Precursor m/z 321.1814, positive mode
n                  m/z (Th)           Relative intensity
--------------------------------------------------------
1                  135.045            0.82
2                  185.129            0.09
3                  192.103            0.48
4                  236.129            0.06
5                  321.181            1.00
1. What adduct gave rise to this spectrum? [M+H]+
2. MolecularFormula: C17H24N2O4
3. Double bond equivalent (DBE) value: 7
4. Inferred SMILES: CCN(CC(=O)NCC1CCCO1)Cc1cccc2c1OCO2
5. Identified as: 2-{[(1,3-dioxaindan-4-yl)methyl](ethyl)amino}-N-[(oxolan-2-yl)methyl]acetamide
6. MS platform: Bruker timsTOF Pro 2
7. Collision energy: 20 eV
8. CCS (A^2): 176.0
